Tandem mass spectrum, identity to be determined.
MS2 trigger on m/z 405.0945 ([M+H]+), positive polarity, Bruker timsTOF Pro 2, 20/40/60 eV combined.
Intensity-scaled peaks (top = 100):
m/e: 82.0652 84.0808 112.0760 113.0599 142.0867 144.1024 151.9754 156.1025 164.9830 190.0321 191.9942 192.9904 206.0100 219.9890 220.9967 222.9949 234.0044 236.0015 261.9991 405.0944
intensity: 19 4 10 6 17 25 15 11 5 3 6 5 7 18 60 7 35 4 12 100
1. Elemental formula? C19H20N2O4S2
2. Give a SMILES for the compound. COC(=O)C1CCN(C(=O)COc2cc3sc(C)nc3c3sccc23)CC1
